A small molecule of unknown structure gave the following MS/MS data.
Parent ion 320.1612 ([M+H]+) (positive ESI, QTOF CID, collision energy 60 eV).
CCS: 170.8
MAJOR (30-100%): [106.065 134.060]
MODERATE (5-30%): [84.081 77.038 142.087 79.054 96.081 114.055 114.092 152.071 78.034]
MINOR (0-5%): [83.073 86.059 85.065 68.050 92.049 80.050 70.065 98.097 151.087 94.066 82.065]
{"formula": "C16H21N3O4", "smiles": "Cc1ccncc1CC(=O)NC1CCCCN(CC(=O)O)C1=O"}
